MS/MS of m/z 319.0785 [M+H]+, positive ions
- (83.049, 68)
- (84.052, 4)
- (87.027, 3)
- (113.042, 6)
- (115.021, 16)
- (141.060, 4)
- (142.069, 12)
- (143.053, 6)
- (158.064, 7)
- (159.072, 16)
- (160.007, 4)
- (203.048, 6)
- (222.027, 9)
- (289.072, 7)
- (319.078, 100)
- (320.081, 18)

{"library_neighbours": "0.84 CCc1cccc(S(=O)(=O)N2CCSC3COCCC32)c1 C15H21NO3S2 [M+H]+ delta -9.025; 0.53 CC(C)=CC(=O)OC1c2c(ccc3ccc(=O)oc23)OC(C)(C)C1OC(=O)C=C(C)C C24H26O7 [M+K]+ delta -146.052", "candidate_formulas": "C10H18ClF2N2O3P (+0.2 ppm), C12H18N2O4S2 (+1.3 ppm), C13H11FN6OS (+4.1 ppm), C7H11ClF4N8 (-6.0 ppm); 80 CHNOPSFCl formulas within 10 ppm", "formula": "C12H18N2O4S2", "rdbe": "5", "smiles": "c1(C)onc(C)c1S(=O)(=O)N1CCSC2COCCC21", "instrument": "Bruker timsTOF Pro 2", "collision_energy": "20 eV", "ccs": "169.5"}
